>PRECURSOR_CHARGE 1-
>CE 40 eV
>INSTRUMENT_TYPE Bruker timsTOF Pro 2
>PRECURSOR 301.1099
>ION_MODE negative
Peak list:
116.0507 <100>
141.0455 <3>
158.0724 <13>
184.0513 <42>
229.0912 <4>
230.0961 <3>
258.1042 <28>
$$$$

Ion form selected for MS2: [M-H]-. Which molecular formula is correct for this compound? C18H14N4O. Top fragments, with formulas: 184.0513 C10H6N3O-; 158.0724 C9H8N3-; 116.0507 C8H6N-. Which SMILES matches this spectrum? O=C(Nc1cccc(-c2ccn[nH]2)c1)c1cc2ccccc2[nH]1.
